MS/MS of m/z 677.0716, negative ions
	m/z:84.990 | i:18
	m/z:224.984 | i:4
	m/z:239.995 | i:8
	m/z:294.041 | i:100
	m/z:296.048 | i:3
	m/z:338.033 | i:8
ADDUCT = [2M-H]-
NEUTRAL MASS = 339.0388
FORMULA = C12H12F3NO5S
FRAGMENTS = 84.990 CF3O-
SMILES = O=C(O)C1CCN(S(=O)(=O)c2ccccc2OC(F)(F)F)C1
INSTRUMENT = Bruker timsTOF Pro 2
COLLISION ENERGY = 60 eV
CCS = 224.0
